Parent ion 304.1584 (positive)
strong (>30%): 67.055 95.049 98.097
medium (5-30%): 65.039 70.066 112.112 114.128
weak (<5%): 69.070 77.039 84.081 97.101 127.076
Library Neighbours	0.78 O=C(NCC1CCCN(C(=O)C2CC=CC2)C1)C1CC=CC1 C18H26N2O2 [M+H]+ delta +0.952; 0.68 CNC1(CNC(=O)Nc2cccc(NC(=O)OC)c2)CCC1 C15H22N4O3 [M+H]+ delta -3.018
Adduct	[M+H]+
Neutral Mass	303.1504
Formula	C14H25NO4S
Fragments	114.128 C7H16N+; 112.112 C7H14N+; 98.097 C6H12N+; 95.049 C6H7O+; 77.039 C6H5+; 70.066 C4H8N+; 67.055 C5H7+; 65.039 C5H5+
Smiles	C1C(C)CN(S(=O)(=O)C2CCCC2C(=O)OC)CC1C
Instrument	Bruker timsTOF Pro 2
Collision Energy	60 eV
Ccs	165.7
